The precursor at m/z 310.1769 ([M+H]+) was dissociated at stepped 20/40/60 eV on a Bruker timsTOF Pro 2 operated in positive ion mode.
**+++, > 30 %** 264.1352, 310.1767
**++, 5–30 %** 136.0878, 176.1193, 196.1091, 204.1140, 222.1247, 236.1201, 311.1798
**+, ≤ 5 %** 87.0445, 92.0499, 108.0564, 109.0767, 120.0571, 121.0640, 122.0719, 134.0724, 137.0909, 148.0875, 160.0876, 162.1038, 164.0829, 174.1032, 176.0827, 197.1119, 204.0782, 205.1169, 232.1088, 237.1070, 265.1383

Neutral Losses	C2H6O (ethanol) to 264.1352
Formula	C15H23N3O4
Smiles	CCOC1(c2nnc3n2CCC(C(=O)OC)CC3)CCOC1
